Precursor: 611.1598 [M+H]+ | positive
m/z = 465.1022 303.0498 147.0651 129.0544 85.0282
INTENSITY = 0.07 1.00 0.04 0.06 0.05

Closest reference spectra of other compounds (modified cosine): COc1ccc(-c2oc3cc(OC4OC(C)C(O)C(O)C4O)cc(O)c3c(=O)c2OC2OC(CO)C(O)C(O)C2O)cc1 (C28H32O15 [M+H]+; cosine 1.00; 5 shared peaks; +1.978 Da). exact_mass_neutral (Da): 610.1534. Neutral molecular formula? C27H30O16. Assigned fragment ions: 465.1022 C21H21O12+; 303.0498 C15H11O7+; 147.0651 C6H11O4+; 129.0544 C6H9O3+; 85.0282 C4H5O2+. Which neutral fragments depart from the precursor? C6H10O4 (an anhydro-deoxyhexose) to 465.1022. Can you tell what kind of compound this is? Flavonoid glycosides. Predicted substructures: phenol; alcohol; glycoside; benzene ring. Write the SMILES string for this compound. C1(O)C(COC2OC(C)C(O)C(O)C2O)OC(Oc2c(-c3ccc(O)c(O)c3)oc3cc(O)cc(O)c3c2=O)C(O)C1O. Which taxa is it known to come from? Hypericum perforatum, Styphnolobium japonicum, Vitis vinifera and others. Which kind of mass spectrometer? Orbitrap ID-X. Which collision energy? 15% (normalized).
